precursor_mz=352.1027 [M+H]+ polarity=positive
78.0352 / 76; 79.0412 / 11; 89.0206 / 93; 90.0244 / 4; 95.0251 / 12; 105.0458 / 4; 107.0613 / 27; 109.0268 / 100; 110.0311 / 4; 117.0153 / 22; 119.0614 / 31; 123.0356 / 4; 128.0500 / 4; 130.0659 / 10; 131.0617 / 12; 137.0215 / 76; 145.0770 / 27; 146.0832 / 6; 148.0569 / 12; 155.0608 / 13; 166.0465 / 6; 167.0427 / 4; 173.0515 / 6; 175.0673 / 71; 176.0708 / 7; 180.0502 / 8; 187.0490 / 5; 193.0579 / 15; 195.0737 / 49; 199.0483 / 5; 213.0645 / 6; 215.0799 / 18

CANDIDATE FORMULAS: C11H20F3NO6S (-2.6 ppm), C10H18N5O7P (+3.0 ppm), C15H12F3N5O2 (+3.2 ppm), C18H9N9 (-7.6 ppm); 93 CHNOPSFCl formulas within 10 ppm
FORMULA: C15H12F3N5O2
FRAGMENTS: 215.0799 C10H10F3N2+, 109.0268 C4H4F3+, 89.0206 C4H3F2+
RDBE: 11
SMILES: FC(F)(F)C1(c2nc(-c3cocn3)no2)CCN(c2ccccn2)C1
INSTRUMENT: Bruker timsTOF Pro 2
COLLISION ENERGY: 60 eV
CCS: 167.6
